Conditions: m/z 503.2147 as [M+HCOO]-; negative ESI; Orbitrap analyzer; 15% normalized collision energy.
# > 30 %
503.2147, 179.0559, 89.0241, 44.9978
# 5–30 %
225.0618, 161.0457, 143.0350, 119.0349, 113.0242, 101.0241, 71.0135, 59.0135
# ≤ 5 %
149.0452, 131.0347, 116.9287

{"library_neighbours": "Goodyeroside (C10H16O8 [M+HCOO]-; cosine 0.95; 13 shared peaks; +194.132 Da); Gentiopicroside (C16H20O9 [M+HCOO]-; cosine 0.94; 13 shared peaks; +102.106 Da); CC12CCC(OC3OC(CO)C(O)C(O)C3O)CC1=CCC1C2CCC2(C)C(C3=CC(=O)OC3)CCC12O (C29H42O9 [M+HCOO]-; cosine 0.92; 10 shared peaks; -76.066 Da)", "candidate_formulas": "C17H31FN10S2 (+1.4 ppm), C16H36ClN6O5P (-1.8 ppm), C22H25F3N8 (+2.3 ppm), C22H34O10 (+2.8 ppm), C16H32F6N4O2S (+3.2 ppm); 77 CHNOPSFCl formulas within 5 ppm", "formula": "C22H34O10", "fragments": "179.0559 C6H11O6-; 89.0241 C3H5O3-; 44.9978 CHO2-", "diagnostic_ions": "113.0242 = hexuronic-acid or hexose ring fragment, 59.0135 = acetate or sugar cross-ring ion", "class": "Prenol lipids", "smiles": "OC1C(OC2CC(=O)C(C)C3C(O)C(C(=C)C(=O)OC)CCC23C)OC(CO)C(O)C1O"}
